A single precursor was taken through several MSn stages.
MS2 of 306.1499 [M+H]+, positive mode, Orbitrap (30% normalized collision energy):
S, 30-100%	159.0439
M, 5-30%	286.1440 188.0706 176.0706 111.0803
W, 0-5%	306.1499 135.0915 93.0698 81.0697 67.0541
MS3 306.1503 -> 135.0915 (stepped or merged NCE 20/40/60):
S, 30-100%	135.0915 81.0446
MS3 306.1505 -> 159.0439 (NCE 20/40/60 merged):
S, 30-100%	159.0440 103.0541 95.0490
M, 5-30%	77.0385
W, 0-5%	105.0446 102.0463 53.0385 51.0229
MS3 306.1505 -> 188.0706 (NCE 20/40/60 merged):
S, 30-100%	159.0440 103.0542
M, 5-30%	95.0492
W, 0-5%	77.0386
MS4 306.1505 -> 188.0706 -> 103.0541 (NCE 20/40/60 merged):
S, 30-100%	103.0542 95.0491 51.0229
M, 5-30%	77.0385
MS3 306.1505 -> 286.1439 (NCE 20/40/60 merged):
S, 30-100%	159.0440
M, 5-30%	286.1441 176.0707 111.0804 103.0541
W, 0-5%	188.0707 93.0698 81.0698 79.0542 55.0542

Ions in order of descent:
C17H21FNO3+ -(C7H14FNO)-> C10H7O2+
C17H21FNO3+ -(C6H11FO)-> C11H10NO2+ -(C3H3NO2)-> C8H7+
C17H21FNO3+ -(FH)-> C17H20NO3+
Formula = C17H20FNO3
Smiles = Cc1cccc2oc(C(=O)NCC3(CF)CCOCC3)cc12
